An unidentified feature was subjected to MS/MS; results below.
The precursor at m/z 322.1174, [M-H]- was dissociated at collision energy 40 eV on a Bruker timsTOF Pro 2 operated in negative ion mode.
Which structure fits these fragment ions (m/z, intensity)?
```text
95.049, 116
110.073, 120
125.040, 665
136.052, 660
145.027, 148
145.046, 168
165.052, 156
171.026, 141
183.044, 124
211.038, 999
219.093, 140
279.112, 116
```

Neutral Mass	323.1245
Precursor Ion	C16H15F3N3O-
Fragments	211.038 C11H6F3O-; 183.044 C10H6F3-; 171.026 C11H4FO-; 165.052 C10H7F2-; 145.046 C10H6F-; 145.027 C7H4F3-; 136.052 C6H6N3O-; 125.040 C10H5-
Formula	C16H16F3N3O
Smiles	Cc1n[nH]c(C)c1NC(=O)C1CC1c1ccccc1C(F)(F)F
